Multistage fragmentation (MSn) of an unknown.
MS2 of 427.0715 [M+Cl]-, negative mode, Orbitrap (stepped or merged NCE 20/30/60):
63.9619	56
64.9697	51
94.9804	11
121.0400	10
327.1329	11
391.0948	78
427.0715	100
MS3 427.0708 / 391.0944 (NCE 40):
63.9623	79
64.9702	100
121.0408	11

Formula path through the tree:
C16H19ClF3N2O4S-, minus ClH gives C16H18F3N2O4S-
Q: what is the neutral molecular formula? C16H19F3N2O4S
Top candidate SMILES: O=C(NCc1ccc(OCC(F)(F)F)nc1)C1CC12CCS(=O)(=O)CC2
